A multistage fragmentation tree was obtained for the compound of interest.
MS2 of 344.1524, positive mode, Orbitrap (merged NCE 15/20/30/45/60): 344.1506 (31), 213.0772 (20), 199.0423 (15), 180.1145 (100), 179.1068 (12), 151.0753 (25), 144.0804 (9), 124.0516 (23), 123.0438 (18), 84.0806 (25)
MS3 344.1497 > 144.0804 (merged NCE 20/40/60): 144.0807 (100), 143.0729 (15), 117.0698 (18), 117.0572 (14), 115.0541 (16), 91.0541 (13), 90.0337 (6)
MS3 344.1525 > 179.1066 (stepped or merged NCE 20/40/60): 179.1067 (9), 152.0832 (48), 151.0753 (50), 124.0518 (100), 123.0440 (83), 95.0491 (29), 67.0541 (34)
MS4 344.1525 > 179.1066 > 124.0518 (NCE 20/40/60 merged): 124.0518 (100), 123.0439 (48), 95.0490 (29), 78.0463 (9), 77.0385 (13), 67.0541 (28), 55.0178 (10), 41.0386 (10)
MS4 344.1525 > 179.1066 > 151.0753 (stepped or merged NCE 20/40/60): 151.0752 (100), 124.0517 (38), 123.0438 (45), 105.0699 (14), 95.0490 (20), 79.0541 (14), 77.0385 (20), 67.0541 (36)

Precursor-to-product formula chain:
C16H26NO5S+ -(C5H11NO3S)-> C11H15O2+ -(C2H4)-> C9H11O2+
Q: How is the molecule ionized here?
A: [M+H]+
Q: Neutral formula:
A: C16H25NO5S
Q: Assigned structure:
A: CCOc1cc(S(=O)(=O)NCC2CCCO2)c(OCC)cc1C
